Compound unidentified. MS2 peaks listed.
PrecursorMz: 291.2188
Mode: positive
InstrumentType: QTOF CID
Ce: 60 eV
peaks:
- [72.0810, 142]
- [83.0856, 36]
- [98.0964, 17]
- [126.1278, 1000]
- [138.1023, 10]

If [M+H]+ is correct, the neutral compound is 291.2188 - 1.0073 = 290.2115 Da.
8 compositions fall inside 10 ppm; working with C16H26N4O (+3.0 ppm; RDBE 6).
Annotated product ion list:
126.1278 C8H16N+, loss of C8H11N3O
83.0856 C6H11+, loss of C10H16N4O
72.0810 C4H10N+, loss of C12H17N3O
Annotated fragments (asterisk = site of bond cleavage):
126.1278 *C(C)N1CCCCCC1
83.0856 *CCCCCC*
It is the C16H26N4O compound drawn as Cc1c(C2CC2)n[nH]c1NC(=O)C(C)N1CCCCCC1.
